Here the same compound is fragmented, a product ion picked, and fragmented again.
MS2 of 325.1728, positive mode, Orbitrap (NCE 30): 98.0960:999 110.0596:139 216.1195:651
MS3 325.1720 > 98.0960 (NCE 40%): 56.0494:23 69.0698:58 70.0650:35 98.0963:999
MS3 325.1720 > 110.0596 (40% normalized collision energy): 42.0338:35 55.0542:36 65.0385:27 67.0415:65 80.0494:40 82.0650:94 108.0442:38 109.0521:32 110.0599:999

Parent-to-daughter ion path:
C17H23F2N2O2+ -(C11H11F2NO2)-> C6H12N+
C17H23F2N2O2+ -(C11H15F2NO)-> C6H8NO+
ADDUCT: [M+H]+
FORMULA: C17H22F2N2O2
SMILES: C1CN(C(=O)C2CC(F)(F)C2)CCC1COc1ccncc1C
